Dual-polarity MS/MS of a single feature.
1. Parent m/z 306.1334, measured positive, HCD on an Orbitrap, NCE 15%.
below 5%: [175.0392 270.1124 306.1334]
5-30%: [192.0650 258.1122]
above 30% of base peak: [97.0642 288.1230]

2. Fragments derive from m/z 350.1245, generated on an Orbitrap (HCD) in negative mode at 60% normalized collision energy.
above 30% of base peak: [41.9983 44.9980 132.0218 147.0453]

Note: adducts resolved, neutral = 305.1261 from 306.1334 as [M+H]+; 305.1263 from 350.1245 as [M+HCOO]-.
- What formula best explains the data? C16H19NO5
- Fragmentation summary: from the [M+HCOO]- precursor, 147.0453 C9H7O2-; 132.0218 C8H4O2-; 41.9983 CNO-
- Connectivity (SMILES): COc1cccc2cc(C(=O)NCC3(O)CCOCC3)oc12
